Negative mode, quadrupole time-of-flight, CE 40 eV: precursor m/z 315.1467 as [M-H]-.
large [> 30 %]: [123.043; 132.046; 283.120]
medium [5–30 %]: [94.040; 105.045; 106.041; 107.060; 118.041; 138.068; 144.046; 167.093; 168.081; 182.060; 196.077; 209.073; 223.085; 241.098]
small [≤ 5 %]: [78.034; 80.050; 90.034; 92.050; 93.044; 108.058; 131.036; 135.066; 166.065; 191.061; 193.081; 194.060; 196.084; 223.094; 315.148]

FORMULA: C16H20N4O3
GROUPS: amide, methoxy, benzene ring, pyrrolidine
SMILES: COCc1ccccc1C(=O)N1CC(OC)C(c2c[nH]nn2)C1
